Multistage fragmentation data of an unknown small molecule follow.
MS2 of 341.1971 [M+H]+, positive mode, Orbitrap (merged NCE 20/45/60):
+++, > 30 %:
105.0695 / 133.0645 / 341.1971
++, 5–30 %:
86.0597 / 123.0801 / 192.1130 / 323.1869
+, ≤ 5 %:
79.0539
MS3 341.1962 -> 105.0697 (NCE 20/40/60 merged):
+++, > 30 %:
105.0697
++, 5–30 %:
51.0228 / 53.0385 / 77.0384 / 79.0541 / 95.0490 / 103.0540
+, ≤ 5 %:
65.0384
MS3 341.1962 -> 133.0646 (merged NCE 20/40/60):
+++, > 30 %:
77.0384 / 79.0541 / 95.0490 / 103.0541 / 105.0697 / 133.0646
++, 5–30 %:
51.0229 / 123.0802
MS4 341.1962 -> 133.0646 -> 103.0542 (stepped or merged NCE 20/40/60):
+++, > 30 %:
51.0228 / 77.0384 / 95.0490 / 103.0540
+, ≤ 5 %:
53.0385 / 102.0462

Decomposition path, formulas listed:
C19H25N4O2+ -(C11H16N4O2)-> C8H9+
C19H25N4O2+ -(C10H16N4O)-> C9H9O+ -(CH2O)-> C8H7+
Q: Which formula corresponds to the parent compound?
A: C19H24N4O2
Q: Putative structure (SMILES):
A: Cc1ccc(C)c(C(=O)NCc2nc(C)cc(N3CCOCC3)n2)c1
